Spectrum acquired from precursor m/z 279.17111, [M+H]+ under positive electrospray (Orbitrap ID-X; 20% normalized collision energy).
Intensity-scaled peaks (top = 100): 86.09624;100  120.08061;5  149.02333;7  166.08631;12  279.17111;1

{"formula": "C15H22N2O3", "precursor_ion": "C15H23N2O3+", "diagnostic_ions": "120.08061 = phenylalanine immonium, 86.09624 = leucine/isoleucine immonium", "class": "Amino acids, peptides, and analogues", "name": "H-leu-phe-oh", "smiles": "CC(C)CC(N)C(=O)NC(Cc1ccccc1)C(=O)O"}
